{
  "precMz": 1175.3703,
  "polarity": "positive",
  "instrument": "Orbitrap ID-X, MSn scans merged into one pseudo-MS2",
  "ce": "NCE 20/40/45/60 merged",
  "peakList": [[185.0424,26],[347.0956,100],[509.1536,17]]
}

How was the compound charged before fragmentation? [M+Na]+. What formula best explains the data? C42H72O36. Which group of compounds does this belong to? Organic oxygen compounds > Organooxygen compounds. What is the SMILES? OCC1OC(OC2(COC3(COC4(COC5(COC6(COC7(CO)OC(CO)C(O)C7O)OC(CO)C(O)C6O)OC(CO)C(O)C5O)OC(CO)C(O)C4O)OC(CO)C(O)C3O)OC(CO)C(O)C2O)C(O)C(O)C1O. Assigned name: 1-Kestoheptaose.
